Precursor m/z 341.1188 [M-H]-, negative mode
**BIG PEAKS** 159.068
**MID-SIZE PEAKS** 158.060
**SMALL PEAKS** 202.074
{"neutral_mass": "342.1263", "formula": "C16H18N6OS", "rdbe": "11", "smiles": "Cc1cnc(C(C)CNC(=O)Nc2ccc(-n3cccn3)nc2)s1", "instrument": "Bruker timsTOF Pro 2", "collision_energy": "20/40/60 eV combined", "ccs": "190.1"}
